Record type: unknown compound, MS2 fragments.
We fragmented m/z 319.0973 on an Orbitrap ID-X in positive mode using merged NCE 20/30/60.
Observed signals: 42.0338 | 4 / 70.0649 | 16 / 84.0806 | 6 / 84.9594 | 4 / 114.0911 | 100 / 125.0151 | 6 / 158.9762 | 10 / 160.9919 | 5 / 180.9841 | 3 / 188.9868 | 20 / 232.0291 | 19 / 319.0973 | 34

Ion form [M+H]+; neutral M computed as 319.0973 - 1.0073 = 318.0900.
We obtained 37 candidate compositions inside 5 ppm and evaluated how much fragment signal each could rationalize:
C13H20ClN2O3P +0.1 ppm, 96%
C14H20Cl2N2O2 -0.5 ppm, 96%
C9H19FN2O7S +1.0 ppm, 95%
C8H17F2N4O5P -1.4 ppm, 93%
Tied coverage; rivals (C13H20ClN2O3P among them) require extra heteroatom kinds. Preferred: C14H20Cl2N2O2, -0.5 ppm, RDBE 5.
Peak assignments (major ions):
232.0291 C10H12Cl2NO+, loss of morpholine (C4H9NO)
188.9868 C8H7Cl2O+, loss of C6H14N2O
158.9762 C7H5Cl2+, loss of C7H16N2O2
114.0911 C6H12NO+, loss of C8H9Cl2NO
70.0649 C4H8N+, loss of C10H13Cl2NO2
Substructure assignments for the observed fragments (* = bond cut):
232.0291 *CCNCc1cc(Cl)cc(Cl)c1OC
188.9868 *Cc1cc(Cl)cc(Cl)c1OC
158.9762 *Cc1cc(Cl)cc(Cl)c1*
114.0911 *CCN1CCOCC1
ID: COc1c(Cl)cc(Cl)cc1CNCCN1CCOCC1  FORMULA: C14H20Cl2N2O2
